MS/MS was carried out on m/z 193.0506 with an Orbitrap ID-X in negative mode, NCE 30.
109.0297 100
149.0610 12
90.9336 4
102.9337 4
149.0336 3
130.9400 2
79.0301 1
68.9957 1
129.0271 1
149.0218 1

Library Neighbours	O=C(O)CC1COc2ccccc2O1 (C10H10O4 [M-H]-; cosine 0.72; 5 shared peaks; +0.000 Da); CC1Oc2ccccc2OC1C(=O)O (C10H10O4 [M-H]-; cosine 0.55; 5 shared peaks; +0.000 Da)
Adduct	[M-H]-
Candidate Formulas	C10H10O4 (-0.2 ppm), C8H12F2OS (+0.9 ppm), C5H11ClN4O2 (+4.2 ppm)
Formula	C10H10O4
Fragments	149.0610 C9H9O2-, 109.0297 C6H5O2-
Rdbe	6
